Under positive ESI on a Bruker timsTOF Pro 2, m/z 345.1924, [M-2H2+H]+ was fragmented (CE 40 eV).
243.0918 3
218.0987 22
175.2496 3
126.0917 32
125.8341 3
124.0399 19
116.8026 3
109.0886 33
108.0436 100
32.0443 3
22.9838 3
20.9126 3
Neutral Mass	348.2161
Candidate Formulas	C18H28N4O3 (+0.8 ppm), C13H29ClN8O (+3.3 ppm), C18H31ClF2N2 (+5.9 ppm), C18H28F4N2 (-7.0 ppm), C14H32N6S2 (+9.9 ppm); 21 CHNOPSFCl formulas within 10 ppm
Formula	C18H28N4O3
Smiles	C1CC(C(=O)N2CCC(c3nc(C)c(C(=O)OCC)[nH]3)CC2)N(C)C1
